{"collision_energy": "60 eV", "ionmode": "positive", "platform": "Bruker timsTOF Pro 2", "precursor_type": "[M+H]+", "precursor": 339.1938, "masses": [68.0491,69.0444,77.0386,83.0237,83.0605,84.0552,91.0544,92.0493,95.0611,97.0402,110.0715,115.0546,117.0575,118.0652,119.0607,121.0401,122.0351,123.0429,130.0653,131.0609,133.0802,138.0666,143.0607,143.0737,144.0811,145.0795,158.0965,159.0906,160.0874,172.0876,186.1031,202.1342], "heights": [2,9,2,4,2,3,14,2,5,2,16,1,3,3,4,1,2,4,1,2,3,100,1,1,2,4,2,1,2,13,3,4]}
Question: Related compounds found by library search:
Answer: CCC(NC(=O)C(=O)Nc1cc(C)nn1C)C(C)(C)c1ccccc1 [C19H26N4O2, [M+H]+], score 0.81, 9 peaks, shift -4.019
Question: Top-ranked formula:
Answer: C18H22N6O
Question: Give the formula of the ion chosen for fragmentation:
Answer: C18H23N6O+
Question: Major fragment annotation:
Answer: 202.1342 C12H16N3+; 138.0666 C6H8N3O+; 110.0715 C5H8N3+; 95.0611 C5H7N2+; 91.0544 C7H7+
Question: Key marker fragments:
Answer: 91.0544 = benzyl/tropylium
Question: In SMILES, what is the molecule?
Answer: Cc1cc(NC(=O)c2nc(C)n(-c3ccccc3C(C)C)n2)n(C)n1
